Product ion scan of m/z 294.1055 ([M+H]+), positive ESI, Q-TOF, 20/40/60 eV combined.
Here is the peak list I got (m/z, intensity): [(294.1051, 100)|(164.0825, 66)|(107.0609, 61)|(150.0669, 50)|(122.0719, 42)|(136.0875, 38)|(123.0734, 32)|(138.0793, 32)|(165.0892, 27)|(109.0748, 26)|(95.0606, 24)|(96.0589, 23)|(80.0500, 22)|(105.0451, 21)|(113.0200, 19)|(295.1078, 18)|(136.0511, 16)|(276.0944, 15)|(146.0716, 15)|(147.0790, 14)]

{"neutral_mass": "293.0976", "precursor_ion": "C14H14F2N3O2+", "fragments": "113.0200 C6H3F2+, 109.0748 C6H9N2+, 107.0609 C6H7N2+, 105.0451 C6H5N2+, 95.0606 C5H7N2+", "formula": "C14H13F2N3O2", "rdbe": "9", "groups": "amide; benzene ring; pyrazole; aryl fluoride", "smiles": "N(C(=O)COc1ccc(F)c(F)c1)c1n[nH]cc1C1CC1"}
